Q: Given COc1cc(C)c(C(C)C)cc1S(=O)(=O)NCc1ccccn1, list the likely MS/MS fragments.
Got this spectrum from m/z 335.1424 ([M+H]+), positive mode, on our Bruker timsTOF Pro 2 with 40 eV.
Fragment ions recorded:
77.039   8 "C6H5+"; 91.055   16 "C7H7+"; 92.050   44 "C6H6N+"; 93.070   14 "C7H9+"; 105.070   100 "C8H9+"; 107.061   15 "C6H7N2+"; 107.086   8; 109.065   9; 121.065   40 "C8H9O+"; 133.065   21; 133.102   30 "C10H13+"; 148.088   11 "C10H12O+"; 151.112   11 "C10H15O+"; 161.108   8; 171.023   52; 179.108   22
